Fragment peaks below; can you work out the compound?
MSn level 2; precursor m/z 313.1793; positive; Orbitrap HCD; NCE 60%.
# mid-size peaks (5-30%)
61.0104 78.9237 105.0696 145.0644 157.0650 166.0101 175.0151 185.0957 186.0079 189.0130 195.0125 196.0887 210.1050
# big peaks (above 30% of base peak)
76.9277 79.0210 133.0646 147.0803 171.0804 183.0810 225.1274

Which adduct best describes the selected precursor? [M+H]+. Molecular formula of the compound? C20H24O3. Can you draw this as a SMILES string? CC(C)c1ccc2c(c1O)CCC1C3=C(CCC21C)C(=O)OC3. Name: Triptophenolide.
